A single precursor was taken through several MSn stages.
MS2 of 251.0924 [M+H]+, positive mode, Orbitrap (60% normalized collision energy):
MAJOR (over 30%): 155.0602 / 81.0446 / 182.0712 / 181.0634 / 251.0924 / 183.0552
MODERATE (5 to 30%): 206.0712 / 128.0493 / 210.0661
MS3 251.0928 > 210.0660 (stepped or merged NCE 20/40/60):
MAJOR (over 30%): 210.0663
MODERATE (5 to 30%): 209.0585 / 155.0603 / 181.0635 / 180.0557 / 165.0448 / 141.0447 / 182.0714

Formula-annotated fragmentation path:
C14H11N4O+ -(C2H3N)-> C12H8N3O+
Question: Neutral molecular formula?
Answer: C14H10N4O
Question: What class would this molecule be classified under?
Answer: Organoheterocyclic compounds > Pyridines and derivatives > Bipyridines and oligopyridines
Question: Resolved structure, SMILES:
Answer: Cc1[nH]c(=O)c(C#N)cc1-c1ccc2nccn2c1
Question: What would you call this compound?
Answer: Olprinone
